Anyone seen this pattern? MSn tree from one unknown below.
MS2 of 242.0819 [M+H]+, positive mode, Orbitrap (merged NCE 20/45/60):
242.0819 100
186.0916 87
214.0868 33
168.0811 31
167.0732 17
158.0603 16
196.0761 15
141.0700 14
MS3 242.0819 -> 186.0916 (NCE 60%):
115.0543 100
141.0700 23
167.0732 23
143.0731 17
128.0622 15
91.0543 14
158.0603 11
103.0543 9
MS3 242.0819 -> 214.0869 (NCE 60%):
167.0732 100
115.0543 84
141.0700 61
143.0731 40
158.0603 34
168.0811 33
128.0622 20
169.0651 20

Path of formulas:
C14H12NO3+ -(C2O2)-> C12H12NO+
C14H12NO3+ -(CO)-> C13H12NO2+
formula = C14H11NO3
smiles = C1(=O)C(=O)c2ccccc2C2=C1C(C)(C)C(=O)N2
